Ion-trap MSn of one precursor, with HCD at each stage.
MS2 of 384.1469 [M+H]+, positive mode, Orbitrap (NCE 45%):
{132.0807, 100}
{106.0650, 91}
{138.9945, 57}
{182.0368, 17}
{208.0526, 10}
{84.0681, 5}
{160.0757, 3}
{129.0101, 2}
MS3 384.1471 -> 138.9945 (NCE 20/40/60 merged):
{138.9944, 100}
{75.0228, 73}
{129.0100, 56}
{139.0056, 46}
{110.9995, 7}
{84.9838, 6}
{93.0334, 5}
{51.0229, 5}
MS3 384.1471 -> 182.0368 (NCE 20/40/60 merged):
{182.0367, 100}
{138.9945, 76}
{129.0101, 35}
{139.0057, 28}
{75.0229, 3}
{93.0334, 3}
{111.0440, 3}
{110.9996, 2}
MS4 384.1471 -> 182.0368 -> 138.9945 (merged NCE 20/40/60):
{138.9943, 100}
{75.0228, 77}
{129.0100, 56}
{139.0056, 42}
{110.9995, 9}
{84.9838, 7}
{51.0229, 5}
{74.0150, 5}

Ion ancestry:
C21H23ClN3O2+ -(C14H19N3O)-> C7H4ClO+
C21H23ClN3O2+ -(C12H14N2O)-> C9H9ClNO+ -(C2H5N)-> C7H4ClO+
1. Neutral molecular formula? C21H22ClN3O2
2. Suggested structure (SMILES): O=C1Nc2ccccc2CCC1N1CCN(C(=O)c2cccc(Cl)c2)CC1
3. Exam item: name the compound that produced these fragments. 3-[4-(3-chlorobenzoyl)piperazin-1-yl]-2,3,4,5-tetrahydro-1H-1-benzazepin-2-one
